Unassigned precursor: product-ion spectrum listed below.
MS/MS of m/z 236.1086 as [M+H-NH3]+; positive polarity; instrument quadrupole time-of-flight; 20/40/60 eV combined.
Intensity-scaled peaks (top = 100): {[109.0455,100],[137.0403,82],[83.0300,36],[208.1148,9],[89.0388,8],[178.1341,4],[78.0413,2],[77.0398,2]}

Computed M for [M+H-NH3]+: 236.1086 + 16.0193 = 252.1279
Searched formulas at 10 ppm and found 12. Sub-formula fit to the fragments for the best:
C6H17FN8S -0.9 ppm, 54%
C13H17FN2O2 +1.9 ppm, 98%
C10H18F2N2O3 -2.7 ppm, 95%
C8H18ClFN6 +5.2 ppm, 49%
C6H14F2N8O +8.0 ppm, 94%
C13H17FN2O2 explains the most fragment signal, so it is taken as the formula (+1.9 ppm, 6 rings plus double bonds).
Here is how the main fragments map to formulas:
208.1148 C12H15FNO+, loss of carbon monoxide (CO)
137.0403 C8H6FO+, loss of C5H9NO
109.0455 C7H6F+, loss of C6H9NO2; fluorobenzyl
89.0388 C7H5+, loss of C6H10FNO2
Annotation: Cc1cc(F)cc(C(=O)NC(C(N)=O)C(C)C)c1, C13H17FN2O2
